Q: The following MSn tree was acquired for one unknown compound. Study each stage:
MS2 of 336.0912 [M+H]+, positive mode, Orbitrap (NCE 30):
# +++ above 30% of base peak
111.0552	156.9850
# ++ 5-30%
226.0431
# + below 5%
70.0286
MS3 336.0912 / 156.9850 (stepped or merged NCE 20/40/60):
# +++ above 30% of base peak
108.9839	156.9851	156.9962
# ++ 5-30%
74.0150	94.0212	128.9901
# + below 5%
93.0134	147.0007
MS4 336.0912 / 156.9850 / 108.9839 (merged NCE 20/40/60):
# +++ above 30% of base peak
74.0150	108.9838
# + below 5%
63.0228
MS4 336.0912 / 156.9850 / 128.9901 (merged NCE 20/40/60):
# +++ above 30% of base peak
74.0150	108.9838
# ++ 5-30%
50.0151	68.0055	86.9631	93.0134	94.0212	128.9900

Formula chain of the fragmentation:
C16H16ClFN3O2+, minus C9H13N3O gives C7H3ClFO+, minus CHFO gives C6H2Cl+
C16H16ClFN3O2+, minus C9H13N3O gives C7H3ClFO+, minus CO gives C6H3ClF+
1. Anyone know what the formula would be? C16H15ClFN3O2
2. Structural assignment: Cc1nccc(OC2CCN(C(=O)c3c(F)cccc3Cl)C2)n1
